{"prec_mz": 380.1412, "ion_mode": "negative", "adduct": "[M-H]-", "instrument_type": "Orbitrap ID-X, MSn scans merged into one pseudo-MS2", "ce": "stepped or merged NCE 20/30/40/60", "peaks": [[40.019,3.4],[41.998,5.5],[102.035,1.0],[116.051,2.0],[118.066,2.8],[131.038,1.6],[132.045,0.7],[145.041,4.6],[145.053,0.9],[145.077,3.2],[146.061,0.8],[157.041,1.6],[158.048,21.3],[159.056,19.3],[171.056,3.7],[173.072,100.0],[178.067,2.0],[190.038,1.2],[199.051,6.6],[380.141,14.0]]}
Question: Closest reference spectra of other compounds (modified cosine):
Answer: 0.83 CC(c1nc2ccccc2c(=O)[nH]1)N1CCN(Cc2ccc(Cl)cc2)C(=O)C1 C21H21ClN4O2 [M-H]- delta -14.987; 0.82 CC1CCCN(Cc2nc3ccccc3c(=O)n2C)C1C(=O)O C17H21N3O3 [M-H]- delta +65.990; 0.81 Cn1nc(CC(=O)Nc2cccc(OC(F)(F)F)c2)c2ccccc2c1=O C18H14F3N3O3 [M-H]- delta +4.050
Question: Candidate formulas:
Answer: C21H20FN3O3 (-1.0 ppm), C12H26ClF2N3O6 (+1.7 ppm), C11H21ClF5N7 (+4.6 ppm); 46 CHNOPSFCl formulas within 5 ppm
Question: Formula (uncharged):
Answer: C21H20FN3O3
Question: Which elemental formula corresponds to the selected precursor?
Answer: C21H19FN3O3-
Question: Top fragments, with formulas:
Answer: 199.051 C11H7N2O2-; 173.072 C10H9N2O-; 171.056 C10H7N2O-; 159.056 C9H7N2O-; 158.048 C9H6N2O-; 145.041 C8H5N2O-; 41.998 CNO-; 40.019 C2H2N-
Question: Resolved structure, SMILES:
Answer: COc1cc2c(cc1F)CCC2NC(=O)Cn1c(C)nc2ccccc2c1=O
